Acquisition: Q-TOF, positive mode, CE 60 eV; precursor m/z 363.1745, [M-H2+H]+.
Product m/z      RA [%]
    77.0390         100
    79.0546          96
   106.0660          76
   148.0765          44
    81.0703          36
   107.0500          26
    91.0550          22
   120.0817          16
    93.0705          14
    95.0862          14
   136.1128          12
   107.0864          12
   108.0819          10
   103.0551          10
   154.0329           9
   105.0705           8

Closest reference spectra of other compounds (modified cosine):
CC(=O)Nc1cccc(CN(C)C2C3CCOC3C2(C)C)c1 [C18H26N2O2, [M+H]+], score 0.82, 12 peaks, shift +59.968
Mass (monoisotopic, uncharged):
364.1821
Formulas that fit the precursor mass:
C19H28N2O3S (+2.2 ppm), C18H30ClFO4 (+3.3 ppm), C16H24N6O4 (-8.3 ppm), C16H30ClFN4S (-9.6 ppm); 57 CHNOPSFCl formulas within 10 ppm
Formula:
C19H28N2O3S
Looking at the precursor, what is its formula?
C19H27N2O3S+
Going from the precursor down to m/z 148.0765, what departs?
C10H17NO2S
In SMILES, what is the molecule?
CC(=O)Nc1cc(S(=O)(=O)NC2C3(C)CCC(C3)C2(C)C)ccc1C
Identify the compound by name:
N-[2-methyl-5-({1,3,3-trimethylbicyclo[2.2.1]heptan-2-yl}sulfamoyl)phenyl]acetamide
